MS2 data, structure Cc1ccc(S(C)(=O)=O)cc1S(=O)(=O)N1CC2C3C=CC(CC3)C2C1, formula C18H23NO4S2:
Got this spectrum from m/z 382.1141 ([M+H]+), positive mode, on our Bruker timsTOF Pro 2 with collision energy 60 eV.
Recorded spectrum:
No.,Mass,norm. int.
1,107.0505,100
2,106.0662,53
3,77.0396,30
4,169.0326,24
5,79.0554,23
6,80.0512,17
7,90.0472,16
8,91.0548,14
9,93.0705,13
10,120.0822,11
11,89.0393,7
12,148.1127,7
13,94.0658,6
14,105.0706,5
15,134.0971,3
16,121.1018,3
Collision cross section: 183.8
